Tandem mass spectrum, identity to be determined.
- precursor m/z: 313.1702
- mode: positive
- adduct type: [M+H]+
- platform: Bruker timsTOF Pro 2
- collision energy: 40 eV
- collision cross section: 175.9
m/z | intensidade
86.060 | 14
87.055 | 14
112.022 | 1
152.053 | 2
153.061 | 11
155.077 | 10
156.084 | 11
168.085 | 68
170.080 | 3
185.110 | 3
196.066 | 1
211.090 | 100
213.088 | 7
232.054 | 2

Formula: C14H24N4O2S
Groups: amide; urea; thiazole
Name: N-[2-({[2-(4-tert-butyl-1,3-thiazol-2-yl)ethyl]carbamoyl}amino)ethyl]acetamide
Smiles: CC(=O)NCCNC(=O)NCCc1nc(C(C)(C)C)cs1
